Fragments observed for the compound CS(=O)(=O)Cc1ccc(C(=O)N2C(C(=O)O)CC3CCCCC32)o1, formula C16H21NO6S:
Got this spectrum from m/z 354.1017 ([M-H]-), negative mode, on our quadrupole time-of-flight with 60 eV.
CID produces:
63.962:26[O2S-] 77.978:5[CH2O2S-] 78.986:100[CH3O2S-] 80.025:3[C5H4O-] 93.001:16[C2H5O2S-] 107.039:2[C6H5NO-] 120.044:6[C7H6NO-] 122.025:5[C6H4NO2-] 143.019:3[C6H7O2S-] 147.030:5 155.076:2 172.079:2 216.102:36[C13H14NO2-] 220.098:3[C12H14NO3-] 230.119:3[C14H16NO2-]
CCS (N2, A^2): 178.6
